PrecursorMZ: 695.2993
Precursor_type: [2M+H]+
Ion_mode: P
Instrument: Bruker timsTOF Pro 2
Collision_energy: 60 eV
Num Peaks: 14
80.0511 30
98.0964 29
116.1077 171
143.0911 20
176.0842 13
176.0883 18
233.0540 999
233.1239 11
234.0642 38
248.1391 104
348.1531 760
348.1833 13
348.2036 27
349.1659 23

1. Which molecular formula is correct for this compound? C15H20F3N3O3
2. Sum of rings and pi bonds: 6
3. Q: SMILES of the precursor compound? CC1CN(C(=O)NCc2ccncc2OCC(F)(F)F)CC(C)O1
